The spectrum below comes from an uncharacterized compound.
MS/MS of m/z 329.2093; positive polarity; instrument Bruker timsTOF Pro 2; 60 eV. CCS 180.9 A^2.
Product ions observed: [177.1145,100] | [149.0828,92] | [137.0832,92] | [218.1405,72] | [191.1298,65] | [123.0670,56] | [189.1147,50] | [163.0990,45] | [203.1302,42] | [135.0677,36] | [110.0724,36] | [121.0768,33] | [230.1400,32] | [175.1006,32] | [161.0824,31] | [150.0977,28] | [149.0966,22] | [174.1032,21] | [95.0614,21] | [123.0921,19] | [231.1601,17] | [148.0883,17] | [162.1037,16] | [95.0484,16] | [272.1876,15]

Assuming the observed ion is [M+H]+, M is 329.2093 - 1.0073 = 328.2020 Da.
For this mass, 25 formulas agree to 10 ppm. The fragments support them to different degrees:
C14H25FN6O2 -0.8 ppm, 71%
C15H29N4O2P -2.4 ppm, 69%
C17H24N6O +2.6 ppm, 97%
C16H28N2O5 +6.7 ppm, 71%
C14H28N6OS -7.6 ppm, 69%
C17H24N6O (+2.6 ppm, RDBE 9) gives the best fit to the product ions.
Interpreting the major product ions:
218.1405 C11H16N5+, loss of C6H9NO
191.1298 C10H15N4+, loss of C7H10N2O
189.1147 C10H13N4+, loss of C7H12N2O
177.1145 C9H13N4+, loss of C8H12N2O
149.0828 C7H9N4+, loss of C10H16N2O
137.0832 C6H9N4+, loss of C11H16N2O
123.0670 C5H7N4+, loss of C12H18N2O
Answer: N-(cyclopropylmethyl)-6-{3-[(5-methyl-1,2,4-oxadiazol-3-yl)methyl]piperidin-1-yl}pyrimidin-4-amine; C17H24N6O; Cc1nc(CC2CCCN(c3cc(NCC4CC4)ncn3)C2)no1
